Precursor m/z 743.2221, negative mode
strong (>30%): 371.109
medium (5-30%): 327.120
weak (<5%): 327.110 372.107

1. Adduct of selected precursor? [2M-H]-
2. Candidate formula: C16H21FN2O5S
3. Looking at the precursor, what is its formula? C32H41F2N4O10S2-
4. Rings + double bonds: 7
5. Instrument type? Bruker timsTOF Pro 2
6. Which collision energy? 20 eV
7. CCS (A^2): 250.5
